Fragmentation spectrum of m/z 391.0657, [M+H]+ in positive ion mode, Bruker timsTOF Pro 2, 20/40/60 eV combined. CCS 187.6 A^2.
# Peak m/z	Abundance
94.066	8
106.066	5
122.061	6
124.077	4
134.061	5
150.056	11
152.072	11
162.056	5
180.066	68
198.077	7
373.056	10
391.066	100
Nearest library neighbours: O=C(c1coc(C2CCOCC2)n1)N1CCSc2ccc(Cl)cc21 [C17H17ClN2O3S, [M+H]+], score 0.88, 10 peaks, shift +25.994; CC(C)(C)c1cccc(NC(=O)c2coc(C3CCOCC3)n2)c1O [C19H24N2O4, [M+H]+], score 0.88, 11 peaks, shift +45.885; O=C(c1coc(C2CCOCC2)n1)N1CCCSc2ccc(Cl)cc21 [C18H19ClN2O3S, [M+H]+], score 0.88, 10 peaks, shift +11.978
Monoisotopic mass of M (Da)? 390.0579
What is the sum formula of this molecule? C18H19BrN2O3
Candidate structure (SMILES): O=C(Nc1cc2c(cc1Br)CCC2)c1coc(C2CCOCC2)n1
Name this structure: N-(6-bromo-2,3-dihydro-1H-inden-5-yl)-2-(oxan-4-yl)-1,3-oxazole-4-carboxamide
